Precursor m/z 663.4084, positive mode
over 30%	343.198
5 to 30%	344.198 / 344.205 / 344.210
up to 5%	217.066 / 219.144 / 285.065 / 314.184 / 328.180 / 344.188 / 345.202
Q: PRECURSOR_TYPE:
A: [2M+Na]+
Q: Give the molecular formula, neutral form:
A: C18H28N2O3
Q: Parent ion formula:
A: C36H56N4NaO6+
Q: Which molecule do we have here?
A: 2-(2-ethylpiperidin-1-yl)-N-[2-(2-methoxyphenoxy)ethyl]acetamide
Q: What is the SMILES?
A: C1CCN(CC(=O)NCCOc2ccccc2OC)C(CC)C1
Q: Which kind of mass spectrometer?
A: Bruker timsTOF Pro 2
Q: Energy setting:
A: 60 eV
Q: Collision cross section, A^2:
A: 259.6
